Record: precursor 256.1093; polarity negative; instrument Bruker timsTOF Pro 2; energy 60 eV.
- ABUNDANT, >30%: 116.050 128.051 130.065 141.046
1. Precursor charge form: [M-H]-
2. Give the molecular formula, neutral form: C14H15N3O2
3. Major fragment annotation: 141.046 C9H5N2-, 130.065 C9H8N-, 128.051 C9H6N-, 116.050 C8H6N-
4. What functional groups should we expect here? amide, benzene ring, indole
5. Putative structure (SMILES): NC(=O)c1cn(CC(=O)NC2CC2)c2ccccc12
